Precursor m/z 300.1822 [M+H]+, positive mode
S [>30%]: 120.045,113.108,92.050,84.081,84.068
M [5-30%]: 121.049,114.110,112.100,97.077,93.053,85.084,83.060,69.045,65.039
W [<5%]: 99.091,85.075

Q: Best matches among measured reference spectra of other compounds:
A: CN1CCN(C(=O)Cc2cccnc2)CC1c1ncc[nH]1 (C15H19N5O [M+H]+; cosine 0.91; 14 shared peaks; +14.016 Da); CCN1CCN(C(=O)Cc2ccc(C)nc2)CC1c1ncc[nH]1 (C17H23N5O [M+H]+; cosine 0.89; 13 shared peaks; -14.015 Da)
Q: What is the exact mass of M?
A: 299.1746
Q: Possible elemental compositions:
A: C16H21N5O (+1.0 ppm), C15H26ClN3O (-5.1 ppm), C9H26N5O4P (+9.0 ppm); 16 CHNOPSFCl formulas within 10 ppm
Q: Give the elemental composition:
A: C16H21N5O
Q: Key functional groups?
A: amide, tertiary amine, pyridine, piperazine, imidazole
Q: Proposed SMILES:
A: CCN1CCN(C(=O)Cc2ccncc2)CC1c1ncc[nH]1
Q: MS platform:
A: Bruker timsTOF Pro 2
Q: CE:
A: 60 eV
Q: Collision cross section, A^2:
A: 165.1
